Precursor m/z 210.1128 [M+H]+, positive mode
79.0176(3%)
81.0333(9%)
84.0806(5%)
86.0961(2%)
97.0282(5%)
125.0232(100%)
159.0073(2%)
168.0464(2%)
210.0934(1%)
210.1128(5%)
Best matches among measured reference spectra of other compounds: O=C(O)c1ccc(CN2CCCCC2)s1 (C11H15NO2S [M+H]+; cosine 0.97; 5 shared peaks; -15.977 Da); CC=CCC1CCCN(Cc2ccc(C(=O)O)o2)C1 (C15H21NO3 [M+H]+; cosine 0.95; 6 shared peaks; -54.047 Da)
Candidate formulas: C11H15NO3 (+1.6 ppm), C9H17F2NS (+2.6 ppm), C8H16FNO4 (-3.9 ppm)
Predicted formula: C11H15NO3
Informative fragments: 84.0806 = tetrahydropyridinium (piperidine type)
Compound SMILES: O=C(O)c1ccc(CN2CCCCC2)o1
MS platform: Orbitrap ID-X
Collision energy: NCE 30
